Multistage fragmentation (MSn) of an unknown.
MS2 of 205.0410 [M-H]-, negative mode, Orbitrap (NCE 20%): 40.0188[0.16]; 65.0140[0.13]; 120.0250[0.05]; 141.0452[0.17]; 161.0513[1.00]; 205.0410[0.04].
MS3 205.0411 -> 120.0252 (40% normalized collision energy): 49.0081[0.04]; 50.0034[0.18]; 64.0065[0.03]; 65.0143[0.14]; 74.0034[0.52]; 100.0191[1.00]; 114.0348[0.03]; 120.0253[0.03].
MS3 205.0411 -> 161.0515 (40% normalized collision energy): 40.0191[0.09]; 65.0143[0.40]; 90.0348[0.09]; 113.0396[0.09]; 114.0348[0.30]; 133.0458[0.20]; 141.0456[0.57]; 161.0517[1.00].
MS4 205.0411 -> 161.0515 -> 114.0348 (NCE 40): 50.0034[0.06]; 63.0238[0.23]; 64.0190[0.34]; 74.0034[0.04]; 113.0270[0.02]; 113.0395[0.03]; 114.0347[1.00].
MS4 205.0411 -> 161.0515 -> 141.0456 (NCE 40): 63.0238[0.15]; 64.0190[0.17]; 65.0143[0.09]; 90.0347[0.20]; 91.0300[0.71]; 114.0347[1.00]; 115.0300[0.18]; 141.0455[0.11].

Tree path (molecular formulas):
C10H6FN2O2- -(CO2)-> C9H6FN2- -(CH2FN)-> C8H4N-
C10H6FN2O2- -(CO2)-> C9H6FN2- -(FH)-> C9H5N2-
1. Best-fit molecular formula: C10H7FN2O2
2. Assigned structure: c1ccc(F)c(-c2cc(C(=O)O)[nH]n2)c1
